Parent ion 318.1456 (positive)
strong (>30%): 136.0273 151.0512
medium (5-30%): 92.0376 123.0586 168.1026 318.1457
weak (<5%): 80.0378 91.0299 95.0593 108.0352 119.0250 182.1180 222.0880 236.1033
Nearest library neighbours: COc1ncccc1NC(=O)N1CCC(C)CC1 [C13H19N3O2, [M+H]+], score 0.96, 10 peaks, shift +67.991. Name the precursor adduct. [M+H]+. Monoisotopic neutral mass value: 317.1376. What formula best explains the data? C16H19N3O4. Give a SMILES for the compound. COc1ncccc1NC(=O)N1CCOC(c2ccc(C)o2)C1. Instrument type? Bruker timsTOF Pro 2. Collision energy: 20/40/60 eV combined. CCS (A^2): 178.1.
